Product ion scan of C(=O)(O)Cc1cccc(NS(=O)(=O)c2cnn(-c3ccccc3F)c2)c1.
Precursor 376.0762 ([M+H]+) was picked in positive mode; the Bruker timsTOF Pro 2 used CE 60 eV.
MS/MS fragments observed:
strong (>30%): 222.0720 162.0589 161.0513 155.0607 145.0763 135.0481 128.0500 122.0406 118.0655 117.0579 116.0497 109.0326 106.0654 95.0298 91.0548 78.0470 77.0395
medium (5-30%): 108.0374 104.0500 94.0657
CCS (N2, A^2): 179.3
